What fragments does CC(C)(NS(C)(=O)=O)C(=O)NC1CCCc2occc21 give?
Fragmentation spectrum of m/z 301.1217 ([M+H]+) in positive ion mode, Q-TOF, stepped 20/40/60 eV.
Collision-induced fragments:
121.066 999 C8H9O+
93.070 328 C7H9+
136.040 172 C7H6NO2+
78.050 131
181.062 123
77.041 120
78.047 109 C6H6+
Ion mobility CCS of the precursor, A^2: 186.7
